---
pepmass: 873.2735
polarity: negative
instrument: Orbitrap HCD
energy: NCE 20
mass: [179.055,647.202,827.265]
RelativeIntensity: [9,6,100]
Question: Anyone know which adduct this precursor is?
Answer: [M+HCOO]-
Question: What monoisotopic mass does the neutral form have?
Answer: 828.2747
Question: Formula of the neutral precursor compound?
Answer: C30H52O26
Question: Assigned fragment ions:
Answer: 827.265 C30H51O26-, 647.202 C24H39O20-
Question: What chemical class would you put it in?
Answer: Carbohydrates and carbohydrate conjugates
Question: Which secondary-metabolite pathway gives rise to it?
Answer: Carbohydrates > Saccharides
Question: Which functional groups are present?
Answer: alcohol, glycoside
Question: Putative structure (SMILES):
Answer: OCC1OC(OC2(COC3(COC4(COC5(CO)OC(CO)C(O)C5O)OC(CO)C(O)C4O)OC(CO)C(O)C3O)OC(CO)C(O)C2O)C(O)C(O)C1O
Question: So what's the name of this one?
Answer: 1F-Fructofuranosylnystose
Question: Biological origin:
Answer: Saussurea costus, Allium cepa
